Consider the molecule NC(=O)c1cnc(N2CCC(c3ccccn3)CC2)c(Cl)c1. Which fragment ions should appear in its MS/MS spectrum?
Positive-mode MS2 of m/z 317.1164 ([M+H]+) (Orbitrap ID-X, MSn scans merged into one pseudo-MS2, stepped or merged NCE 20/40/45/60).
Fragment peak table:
146.096	100	C10H12N+
317.116	51	C16H18ClN4O+
130.065	37	C9H8N+
117.057	29	C8H7N+
131.073	24	C9H9N+
118.065	16	C8H8N+
89.039	8	C7H5+
90.046	6	C7H6+
144.081	6	C10H10N+
184.027	6	C7H7ClN3O+
91.054	5	C7H7+
96.044	4
